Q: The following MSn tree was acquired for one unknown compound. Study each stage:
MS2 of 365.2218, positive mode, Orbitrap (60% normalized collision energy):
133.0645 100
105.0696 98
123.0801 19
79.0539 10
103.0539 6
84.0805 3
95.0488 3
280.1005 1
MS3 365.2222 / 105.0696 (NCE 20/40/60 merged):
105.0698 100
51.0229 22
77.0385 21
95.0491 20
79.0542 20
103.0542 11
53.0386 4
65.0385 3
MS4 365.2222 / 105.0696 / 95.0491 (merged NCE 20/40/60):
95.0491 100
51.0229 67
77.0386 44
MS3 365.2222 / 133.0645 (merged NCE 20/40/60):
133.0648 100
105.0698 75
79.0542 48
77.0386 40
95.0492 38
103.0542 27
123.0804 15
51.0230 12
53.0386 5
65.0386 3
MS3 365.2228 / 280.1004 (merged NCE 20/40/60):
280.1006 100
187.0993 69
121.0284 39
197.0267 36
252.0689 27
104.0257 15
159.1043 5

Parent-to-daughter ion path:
C23H29N2O2+, minus C15H20N2O2 gives C8H9+
C23H29N2O2+, minus C14H20N2O gives C9H9O+
Adduct: [M+H]+
Formula: C23H28N2O2
Smiles: Cc1cccc(C(=O)NC2(C)CCN(C(=O)c3cccc(C)c3C)C2)c1C
